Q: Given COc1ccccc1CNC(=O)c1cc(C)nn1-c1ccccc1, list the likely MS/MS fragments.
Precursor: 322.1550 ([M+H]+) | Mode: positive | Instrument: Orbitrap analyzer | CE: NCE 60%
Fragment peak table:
(91.054 100) [C7H7+] / (93.070 22) [C7H9+] / (109.065 24) [C7H9O+] / (117.057 5) [C8H7N+] / (119.060 14) / (121.065 35) [C8H9O+] / (159.092 9) [C10H11N2+] / (185.071 11) [C11H9N2O+]
